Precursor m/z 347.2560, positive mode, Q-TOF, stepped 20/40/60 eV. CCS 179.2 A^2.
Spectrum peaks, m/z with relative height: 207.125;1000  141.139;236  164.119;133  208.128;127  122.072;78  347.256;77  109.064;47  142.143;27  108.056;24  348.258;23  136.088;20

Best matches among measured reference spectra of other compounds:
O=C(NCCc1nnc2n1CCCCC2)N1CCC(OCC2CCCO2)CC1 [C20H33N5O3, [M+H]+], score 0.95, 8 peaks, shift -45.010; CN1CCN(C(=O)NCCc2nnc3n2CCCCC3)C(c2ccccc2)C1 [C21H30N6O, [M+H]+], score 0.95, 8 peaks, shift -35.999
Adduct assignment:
[M+H]+
Candidate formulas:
C20H33F3O (+1.1 ppm), C18H30N6O (+1.8 ppm), C18H38N2S2 (+3.1 ppm), C13H30F4N6 (+5.5 ppm), C20H39ClS (+7.6 ppm); 15 CHNOPSFCl formulas within 10 ppm
What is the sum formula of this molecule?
C18H30N6O
Proposed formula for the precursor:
C18H31N6O+
For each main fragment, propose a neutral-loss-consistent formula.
207.125 C10H15N4O+; 164.119 C9H14N3+; 141.139 C8H17N2+; 122.072 C6H8N3+
Please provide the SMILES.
O=C(NCCc1nnc2n1CCCCC2)N1CCN(CC2CC2)CC1
